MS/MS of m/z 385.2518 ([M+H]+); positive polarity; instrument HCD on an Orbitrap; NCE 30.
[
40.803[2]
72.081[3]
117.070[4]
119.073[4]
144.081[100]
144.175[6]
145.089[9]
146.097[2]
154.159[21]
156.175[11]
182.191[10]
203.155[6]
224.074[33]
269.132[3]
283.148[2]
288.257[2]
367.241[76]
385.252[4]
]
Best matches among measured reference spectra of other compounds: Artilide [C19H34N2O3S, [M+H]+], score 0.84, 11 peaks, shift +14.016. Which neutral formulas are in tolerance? C12H32N8O6 (+0.1 ppm), C20H36N2O3S (-0.4 ppm), C18H38FO5P (+1.1 ppm), C23H32F4 (+1.3 ppm), C17H37FN2O4S (-3.3 ppm); 21 CHNOPSFCl formulas within 5 ppm. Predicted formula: C20H36N2O3S. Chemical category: Phenylbutylamines. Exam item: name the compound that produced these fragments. Ibutilide. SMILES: CCCCCCCN(CC)CCCC(O)c1ccc(NS(C)(=O)=O)cc1.
